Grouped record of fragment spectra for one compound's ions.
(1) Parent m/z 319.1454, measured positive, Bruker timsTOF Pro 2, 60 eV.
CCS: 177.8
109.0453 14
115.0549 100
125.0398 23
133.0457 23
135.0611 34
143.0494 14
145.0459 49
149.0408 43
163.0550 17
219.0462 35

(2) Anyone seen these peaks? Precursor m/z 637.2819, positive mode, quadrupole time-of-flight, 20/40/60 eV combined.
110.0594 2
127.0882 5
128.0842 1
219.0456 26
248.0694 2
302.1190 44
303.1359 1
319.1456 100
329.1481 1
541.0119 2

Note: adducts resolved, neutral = 318.1381 from 319.1454 as [M+H]+; 318.1373 from 637.2819 as [2M+H]+.
Q: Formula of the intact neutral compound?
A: C17H19FN2O3
Q: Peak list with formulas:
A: from the [M+H]+ precursor, 219.0462 C12H8FO3+; 163.0550 C10H8FO+; 145.0459 C10H6F+; 125.0398 C7H6FO+; 109.0453 C7H6F+
Q: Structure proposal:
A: NC1CCCN(C(=O)c2ccc(COc3ccc(F)cc3)o2)C1
